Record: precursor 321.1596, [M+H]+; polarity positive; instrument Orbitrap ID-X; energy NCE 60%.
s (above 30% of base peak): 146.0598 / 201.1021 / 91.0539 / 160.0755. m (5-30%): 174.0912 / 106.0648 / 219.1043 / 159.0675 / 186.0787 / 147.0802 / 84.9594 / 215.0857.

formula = C20H20N2O2
smiles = COc1ccc2c(c1)C1=NN(C(C)=O)C(c3ccccc3)C1CC2
name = 2-acetyl-8-methoxy-3-phenyl-3,3a,4,5-tetrahydro-2H-benzo[g]indazole
